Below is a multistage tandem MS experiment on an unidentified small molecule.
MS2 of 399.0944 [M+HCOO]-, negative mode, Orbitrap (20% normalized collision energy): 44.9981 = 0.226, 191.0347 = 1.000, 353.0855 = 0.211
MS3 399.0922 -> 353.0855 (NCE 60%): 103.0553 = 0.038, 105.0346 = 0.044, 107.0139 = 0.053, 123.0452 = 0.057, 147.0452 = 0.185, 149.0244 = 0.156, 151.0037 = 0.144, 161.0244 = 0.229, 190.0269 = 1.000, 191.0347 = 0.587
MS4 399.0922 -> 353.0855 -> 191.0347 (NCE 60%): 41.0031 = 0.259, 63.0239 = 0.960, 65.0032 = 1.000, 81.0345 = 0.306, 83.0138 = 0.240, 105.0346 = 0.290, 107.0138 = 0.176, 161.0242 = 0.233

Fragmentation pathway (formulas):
C17H19O11- -(CH2O2)-> C16H17O9- -(C6H10O5)-> C10H7O4-
FORMULA: C16H18O9
SMILES: Cc1cc(=O)c2c(O)cc(OC3OC(CO)C(O)C(O)C3O)cc2o1
NAME: Undulatoside A
